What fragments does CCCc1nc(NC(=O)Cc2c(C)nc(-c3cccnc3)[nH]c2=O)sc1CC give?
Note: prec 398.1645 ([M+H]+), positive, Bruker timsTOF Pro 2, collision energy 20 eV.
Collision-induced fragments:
171.096 100 C8H15N2S+
173.092 6
200.082 14 C11H10N3O+
228.077 28 C12H10N3O2+
398.165 79 C20H24N5O2S+
Collision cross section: 203.2
